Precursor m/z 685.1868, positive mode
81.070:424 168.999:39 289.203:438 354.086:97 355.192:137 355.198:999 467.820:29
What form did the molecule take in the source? [2M+Na]+. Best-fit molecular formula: C16H17N3O3S. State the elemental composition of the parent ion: C32H34N6NaO6S2+. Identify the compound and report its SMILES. O=S(=O)(NC1CC1)c1ccc(C(=O)Nc2ncccc2C)cc1. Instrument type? Bruker timsTOF Pro 2. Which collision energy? 60 eV. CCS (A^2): 260.6.
